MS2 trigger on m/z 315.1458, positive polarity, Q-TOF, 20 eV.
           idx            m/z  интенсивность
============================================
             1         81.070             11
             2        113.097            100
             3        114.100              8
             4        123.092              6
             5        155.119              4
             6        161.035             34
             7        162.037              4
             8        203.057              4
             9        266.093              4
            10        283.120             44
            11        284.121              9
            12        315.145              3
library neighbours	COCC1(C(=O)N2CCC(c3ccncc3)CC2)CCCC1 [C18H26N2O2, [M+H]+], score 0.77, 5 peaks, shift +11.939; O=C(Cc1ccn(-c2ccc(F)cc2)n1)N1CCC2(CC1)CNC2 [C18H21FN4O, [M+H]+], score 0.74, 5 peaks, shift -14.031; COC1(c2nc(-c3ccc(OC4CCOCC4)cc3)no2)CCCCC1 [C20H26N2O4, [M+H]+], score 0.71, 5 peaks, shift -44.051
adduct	[M+H]+
neutral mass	314.1379
candidate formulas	C10H24Cl2N6O (-1.1 ppm), C16H18N4O3 (+2.0 ppm), C11H19ClN8O (+4.7 ppm), C11H16F2N8O (-9.5 ppm); 41 CHNOPSFCl formulas within 10 ppm
formula	C16H18N4O3
precursor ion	C16H19N4O3+
rdbe	10
groups	methoxy, benzene ring, imidazole
smiles	o1nc(C2(OC)CCCCC2)nc1-c1cccc2[nH]c(=O)[nH]c12
